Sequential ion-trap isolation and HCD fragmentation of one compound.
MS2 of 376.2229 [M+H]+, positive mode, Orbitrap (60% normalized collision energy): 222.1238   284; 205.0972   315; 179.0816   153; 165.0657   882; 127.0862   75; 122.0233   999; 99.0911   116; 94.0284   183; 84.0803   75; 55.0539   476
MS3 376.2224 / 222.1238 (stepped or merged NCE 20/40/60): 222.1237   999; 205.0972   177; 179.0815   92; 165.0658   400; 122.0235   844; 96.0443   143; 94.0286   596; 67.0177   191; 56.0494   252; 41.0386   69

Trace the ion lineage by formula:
C20H30N3O4+, minus C9H14O2 gives C11H16N3O2+
Which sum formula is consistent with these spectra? C20H29N3O4. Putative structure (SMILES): CC1CN(C(=O)OC(C)(C)C)CCN1C(=O)c1ccnc(OCC2CC2)c1.
